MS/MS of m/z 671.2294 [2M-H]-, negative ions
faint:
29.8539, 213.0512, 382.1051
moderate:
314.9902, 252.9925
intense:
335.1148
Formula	C16H15F3N4O
Rdbe	10
Instrument	Bruker timsTOF Pro 2
Collision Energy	40 eV
Ccs	285.5
